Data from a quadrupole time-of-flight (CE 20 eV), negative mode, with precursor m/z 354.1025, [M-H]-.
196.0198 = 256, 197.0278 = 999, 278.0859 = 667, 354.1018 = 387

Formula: C16H21NO6S
Fragments: 278.0859 C14H16NO3S-; 197.0278 C9H9O3S-
Smiles: COCC1(C(=O)O)CCCN1S(=O)(=O)c1ccc2c(c1)CCCO2
